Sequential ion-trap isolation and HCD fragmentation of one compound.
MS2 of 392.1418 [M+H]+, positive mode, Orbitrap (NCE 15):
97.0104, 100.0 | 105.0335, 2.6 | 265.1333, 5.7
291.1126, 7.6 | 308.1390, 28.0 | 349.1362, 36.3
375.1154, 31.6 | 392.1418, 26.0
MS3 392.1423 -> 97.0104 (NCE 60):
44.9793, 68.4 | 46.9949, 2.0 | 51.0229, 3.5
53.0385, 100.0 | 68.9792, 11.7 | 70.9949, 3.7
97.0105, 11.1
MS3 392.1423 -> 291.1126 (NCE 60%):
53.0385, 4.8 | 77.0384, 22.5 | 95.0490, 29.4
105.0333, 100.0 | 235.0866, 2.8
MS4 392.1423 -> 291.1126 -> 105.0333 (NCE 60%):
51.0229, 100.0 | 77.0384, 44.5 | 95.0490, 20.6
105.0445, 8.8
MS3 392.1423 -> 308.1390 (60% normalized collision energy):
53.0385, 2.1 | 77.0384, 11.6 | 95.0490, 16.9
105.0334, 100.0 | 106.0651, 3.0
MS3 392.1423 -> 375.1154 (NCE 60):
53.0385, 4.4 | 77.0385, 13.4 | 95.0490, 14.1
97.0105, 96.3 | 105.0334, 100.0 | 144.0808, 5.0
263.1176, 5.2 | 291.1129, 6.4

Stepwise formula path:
C22H22N3O2S+ -(C17H17N3O2)-> C5H5S+
C22H22N3O2S+ -(C4H7NS)-> C18H15N2O2+ -(C11H10N2O)-> C7H5O+
C22H22N3O2S+ -(C4H4S)-> C18H18N3O2+
C22H22N3O2S+ -(H3N)-> C22H19N2O2S+
What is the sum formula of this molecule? C22H21N3O2S
Translate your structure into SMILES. O=C(NCc1cccs1)Nc1ccc2c(c1)N(C(=O)c1ccccc1)CCC2
